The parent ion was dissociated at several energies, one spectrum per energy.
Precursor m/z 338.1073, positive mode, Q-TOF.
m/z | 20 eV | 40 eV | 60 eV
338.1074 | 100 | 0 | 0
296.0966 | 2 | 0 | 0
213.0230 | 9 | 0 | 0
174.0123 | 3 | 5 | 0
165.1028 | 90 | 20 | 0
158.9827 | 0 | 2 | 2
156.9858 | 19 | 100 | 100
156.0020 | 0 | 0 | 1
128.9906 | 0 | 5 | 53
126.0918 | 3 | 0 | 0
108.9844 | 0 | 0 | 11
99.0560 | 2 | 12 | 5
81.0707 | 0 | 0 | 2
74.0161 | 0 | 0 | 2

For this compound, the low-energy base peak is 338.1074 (C16H18ClFN3O2+) and the high-energy base peak is 156.9858 (C7H3ClFO+).
1. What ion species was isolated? [M+H]+
2. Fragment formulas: 165.1028 C9H13N2O+; 156.9858 C7H3ClFO+; 128.9906 C6H3ClF+; 108.9844 C6H2Cl+; 99.0560 C4H7N2O+
3. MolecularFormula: C16H17ClFN3O2
4. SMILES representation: n1nc(CC2CCC(NC(=O)c3c(F)cccc3Cl)C2)oc1C
5. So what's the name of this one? 2-chloro-6-fluoro-N-[(1S,3R)-3-[(5-methyl-1,3,4-oxadiazol-2-yl)methyl]cyclopentyl]benzamide
